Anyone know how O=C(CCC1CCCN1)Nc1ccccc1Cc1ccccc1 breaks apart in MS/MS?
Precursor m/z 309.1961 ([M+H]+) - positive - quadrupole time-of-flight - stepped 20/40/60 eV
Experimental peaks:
strong (>30%): 126.0919 [C7H12NO+]
medium (5-30%): 80.0494 [C5H6N+] 91.0542 [C7H7+] 106.0654 [C7H8N+] 108.0810 [C7H10N+] 184.1126 [C13H14N+] 309.1966 [C20H25N2O+]
weak (<5%): 79.0543 [C6H7+] 81.0698 [C6H9+] 82.0653 [C5H8N+] 109.0649 [C7H9O+] 132.0449 [C8H6NO+]
CCS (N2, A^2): 169.8
